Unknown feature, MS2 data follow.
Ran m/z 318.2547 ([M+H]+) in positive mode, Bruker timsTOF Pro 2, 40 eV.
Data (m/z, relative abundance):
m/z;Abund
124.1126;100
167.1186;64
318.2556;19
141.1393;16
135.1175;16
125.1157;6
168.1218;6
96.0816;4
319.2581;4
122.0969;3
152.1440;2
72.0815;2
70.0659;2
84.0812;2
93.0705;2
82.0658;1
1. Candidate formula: C19H31N3O
2. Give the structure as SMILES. O=C(NC1CCN(C2CC2)CC1)NC1C2CC3CC(C2)CC1C3
